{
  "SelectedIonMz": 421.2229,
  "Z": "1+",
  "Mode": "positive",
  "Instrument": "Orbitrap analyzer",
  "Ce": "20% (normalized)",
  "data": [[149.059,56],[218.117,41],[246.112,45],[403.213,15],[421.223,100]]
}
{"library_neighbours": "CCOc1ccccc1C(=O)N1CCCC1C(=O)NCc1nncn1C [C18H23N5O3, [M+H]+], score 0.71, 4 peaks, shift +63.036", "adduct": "[M+H]+", "formula": "C24H28N4O3", "smiles": "CCOc1ccccc1C(=O)N1CCCC1C(=O)NCc1nc2ccccc2n1CC"}
